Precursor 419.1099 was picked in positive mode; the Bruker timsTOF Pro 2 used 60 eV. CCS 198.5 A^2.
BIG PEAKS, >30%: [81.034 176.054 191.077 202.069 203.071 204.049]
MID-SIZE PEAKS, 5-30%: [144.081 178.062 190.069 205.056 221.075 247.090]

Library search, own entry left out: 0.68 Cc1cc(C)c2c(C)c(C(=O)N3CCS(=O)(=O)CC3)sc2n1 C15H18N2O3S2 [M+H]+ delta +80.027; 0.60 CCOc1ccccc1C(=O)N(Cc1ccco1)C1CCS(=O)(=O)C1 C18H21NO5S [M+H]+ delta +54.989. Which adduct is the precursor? [M+H]+. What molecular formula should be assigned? C20H22N2O4S2. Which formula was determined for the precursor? C20H23N2O4S2+. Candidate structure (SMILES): Cc1cc(C)nc2sc(C(=O)N(Cc3ccco3)C3CCS(=O)(=O)C3)c(C)c12.
